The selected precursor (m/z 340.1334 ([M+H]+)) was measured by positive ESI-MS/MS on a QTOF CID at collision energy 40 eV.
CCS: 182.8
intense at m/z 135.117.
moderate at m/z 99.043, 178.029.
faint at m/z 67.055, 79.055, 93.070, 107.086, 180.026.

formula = C15H21N3O4S
rdbe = 7
smiles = O=C(Nc1nc(CS(C)(=O)=O)no1)C1C2CC3CC(C2)CC1C3
